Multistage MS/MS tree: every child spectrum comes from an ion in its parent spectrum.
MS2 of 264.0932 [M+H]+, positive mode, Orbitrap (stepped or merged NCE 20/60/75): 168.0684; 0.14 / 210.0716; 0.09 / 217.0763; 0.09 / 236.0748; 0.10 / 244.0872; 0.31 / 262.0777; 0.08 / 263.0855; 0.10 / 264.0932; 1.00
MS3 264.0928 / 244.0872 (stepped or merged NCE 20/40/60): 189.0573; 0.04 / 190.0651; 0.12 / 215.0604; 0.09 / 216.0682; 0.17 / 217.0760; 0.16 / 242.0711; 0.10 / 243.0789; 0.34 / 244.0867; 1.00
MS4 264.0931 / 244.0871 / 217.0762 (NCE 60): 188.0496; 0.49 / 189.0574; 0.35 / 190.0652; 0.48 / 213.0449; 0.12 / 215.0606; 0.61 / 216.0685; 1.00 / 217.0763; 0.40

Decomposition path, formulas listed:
C16H11FN3+, minus FH gives C16H10N3+, minus CHN gives C15H9N2+
{"formula": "C16H10FN3", "class": "Pyridoindoles", "smiles": "Fc1ccc(-c2ccc3c(c2)[nH]c2ccncc23)cn1"}
